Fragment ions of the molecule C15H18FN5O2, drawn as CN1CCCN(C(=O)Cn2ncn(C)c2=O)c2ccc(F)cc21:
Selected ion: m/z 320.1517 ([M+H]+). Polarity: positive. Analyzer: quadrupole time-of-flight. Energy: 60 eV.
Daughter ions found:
strong (>30%): 151.0677 [C8H8FN2+]
medium (5-30%): 110.0420 [C6H5FN+] 112.0515 124.0564 [C7H7FN+] 137.0519 [C7H6FN2+] 148.0567 [C9H7FN+] 149.0539 150.0588 [C8H7FN2+] 163.0679 [C9H8FN2+] 164.0749 [C9H9FN2+] 165.0833 [C9H10FN2+] 166.0905 [C9H11FN2+]
